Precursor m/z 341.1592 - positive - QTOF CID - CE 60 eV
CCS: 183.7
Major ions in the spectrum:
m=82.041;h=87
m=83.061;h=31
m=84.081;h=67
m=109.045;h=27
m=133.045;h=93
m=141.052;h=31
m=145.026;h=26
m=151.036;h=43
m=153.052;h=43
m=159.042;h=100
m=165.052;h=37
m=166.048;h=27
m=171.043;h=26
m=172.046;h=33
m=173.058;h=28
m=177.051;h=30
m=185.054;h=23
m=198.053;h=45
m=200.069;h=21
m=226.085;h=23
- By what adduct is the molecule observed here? [M+H]+
- Composition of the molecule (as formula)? C16H19F3N4O
- Key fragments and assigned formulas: 159.042 C8H6F3+; 133.045 C9H6F+; 84.081 C5H10N+
- Structure, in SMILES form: C(c1c[nH]nn1)N1CC(c2cccc(C(F)(F)F)c2)OC(C)(C)C1
